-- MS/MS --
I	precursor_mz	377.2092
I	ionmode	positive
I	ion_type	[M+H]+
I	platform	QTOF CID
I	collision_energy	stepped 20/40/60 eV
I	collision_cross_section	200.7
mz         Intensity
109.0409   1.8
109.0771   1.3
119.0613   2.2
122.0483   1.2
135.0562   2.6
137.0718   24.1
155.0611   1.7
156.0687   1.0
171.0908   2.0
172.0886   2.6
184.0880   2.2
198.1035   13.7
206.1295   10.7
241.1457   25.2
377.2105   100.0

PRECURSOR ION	C21H25N6O+
FORMULA	C21H24N6O
SMILES	CC(C)c1[nH]ncc1C(=O)N1CCN(c2ccnc(-c3ccccc3)n2)CC1
